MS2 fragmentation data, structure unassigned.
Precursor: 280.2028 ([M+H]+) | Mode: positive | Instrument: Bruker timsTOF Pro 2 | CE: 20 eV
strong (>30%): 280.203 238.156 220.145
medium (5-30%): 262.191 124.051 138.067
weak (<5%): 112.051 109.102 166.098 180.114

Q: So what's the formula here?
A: C15H25N3O2
Q: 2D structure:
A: CC(C)Oc1nccnc1N1CCC(O)CC(C)(C)C1
